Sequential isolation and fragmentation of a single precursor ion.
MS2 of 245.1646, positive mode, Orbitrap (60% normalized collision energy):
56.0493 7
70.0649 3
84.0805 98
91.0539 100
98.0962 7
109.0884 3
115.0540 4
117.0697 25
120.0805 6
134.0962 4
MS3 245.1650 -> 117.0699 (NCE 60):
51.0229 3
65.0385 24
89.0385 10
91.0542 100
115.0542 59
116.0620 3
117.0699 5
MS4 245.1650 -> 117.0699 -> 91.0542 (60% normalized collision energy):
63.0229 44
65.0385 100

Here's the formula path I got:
C15H21N2O+ -(C6H12N2O)-> C9H9+ -(C2H2)-> C7H7+
1. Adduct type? [M+H]+
2. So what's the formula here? C15H20N2O
3. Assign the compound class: Carboxylic acids and derivatives / Amino acids, peptides, and analogues
4. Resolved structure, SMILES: C1CCCN2CC(Cc3ccccc3)NC(=O)C12
5. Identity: Verruculotoxin
